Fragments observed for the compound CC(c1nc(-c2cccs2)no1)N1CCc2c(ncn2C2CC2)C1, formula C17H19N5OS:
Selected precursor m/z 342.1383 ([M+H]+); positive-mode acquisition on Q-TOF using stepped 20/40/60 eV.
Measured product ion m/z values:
    190.135(100) "C11H16N3+"
    135.093(28) "C8H11N2+"
    342.139(24) "C17H20N5OS+"
    137.018(5) "C6H5N2S+"
    149.108(5) "C9H13N2+"
    94.054(5) "C5H6N2+"
    147.090(3) "C9H11N2+"
CCS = 170.7
